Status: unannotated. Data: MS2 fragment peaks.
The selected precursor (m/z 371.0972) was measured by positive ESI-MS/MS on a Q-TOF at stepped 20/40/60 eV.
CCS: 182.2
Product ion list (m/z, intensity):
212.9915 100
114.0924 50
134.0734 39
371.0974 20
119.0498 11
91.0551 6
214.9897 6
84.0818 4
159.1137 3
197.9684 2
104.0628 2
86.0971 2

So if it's [M+H]+, the molecule itself is 371.0972 - 1.0073 = 370.0899 Da.
The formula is C16H23BrN2O3 (+1.9 ppm, RDBE 6).
My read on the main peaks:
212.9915 C9H10BrO+, loss of C7H14N2O2
134.0734 C9H10O+, loss of C7H14BrN2O2
114.0924 C6H12NO+, loss of C10H12BrNO2
91.0551 C7H7+, loss of C9H17BrN2O3; benzyl/tropylium
84.0818 C5H10N+, loss of C11H14BrNO3
Taken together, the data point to N-[1-(3-bromo-4-methoxyphenyl)ethyl]-4-ethylmorpholine-3-carboxamide (C16H23BrN2O3; CCN1CCOCC1C(=O)NC(C)c1ccc(OC)c(Br)c1).
Exact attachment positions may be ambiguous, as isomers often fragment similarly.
